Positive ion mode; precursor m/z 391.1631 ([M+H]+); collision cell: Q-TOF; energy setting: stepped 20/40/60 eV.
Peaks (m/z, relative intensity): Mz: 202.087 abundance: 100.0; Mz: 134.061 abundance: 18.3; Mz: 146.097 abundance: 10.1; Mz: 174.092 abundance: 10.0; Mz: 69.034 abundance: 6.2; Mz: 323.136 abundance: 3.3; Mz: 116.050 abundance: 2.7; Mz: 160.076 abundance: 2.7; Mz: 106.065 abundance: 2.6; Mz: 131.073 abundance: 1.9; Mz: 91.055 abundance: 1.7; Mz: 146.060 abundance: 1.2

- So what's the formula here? C21H21F3N2O2
- Proposed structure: CN(C(=O)C1CC1)c1ccccc1C(=O)NCCc1ccc(C(F)(F)F)cc1
